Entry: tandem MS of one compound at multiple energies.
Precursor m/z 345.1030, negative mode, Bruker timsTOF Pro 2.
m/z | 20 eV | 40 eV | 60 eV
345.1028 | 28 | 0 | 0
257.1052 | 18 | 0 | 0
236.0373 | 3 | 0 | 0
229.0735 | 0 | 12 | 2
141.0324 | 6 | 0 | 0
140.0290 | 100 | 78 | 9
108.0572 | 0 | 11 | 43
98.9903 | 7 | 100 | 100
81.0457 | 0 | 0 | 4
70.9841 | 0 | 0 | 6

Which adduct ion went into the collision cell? [M-H]-. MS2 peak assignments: 140.0290 C5H6N3S-, 108.0572 C5H6N3-. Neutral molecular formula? C16H18N4O3S. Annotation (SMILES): CC(Sc1nncn1C1CC1)C(=O)Nc1ccc2c(c1)OCCO2.
